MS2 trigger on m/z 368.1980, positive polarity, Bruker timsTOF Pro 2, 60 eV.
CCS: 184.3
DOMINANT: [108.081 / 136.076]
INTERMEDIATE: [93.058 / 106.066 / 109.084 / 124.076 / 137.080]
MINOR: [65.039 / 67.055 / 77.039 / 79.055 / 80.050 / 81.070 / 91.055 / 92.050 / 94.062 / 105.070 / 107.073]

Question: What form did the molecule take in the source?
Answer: [M+H]+
Question: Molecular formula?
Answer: C21H25N3O3
Question: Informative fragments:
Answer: 91.055 = benzyl/tropylium, 77.039 = phenyl
Question: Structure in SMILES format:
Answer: Cc1cc(C)c(CNC(=O)C2CC(=O)N(CCc3ccccc3)C2)c(=O)[nH]1
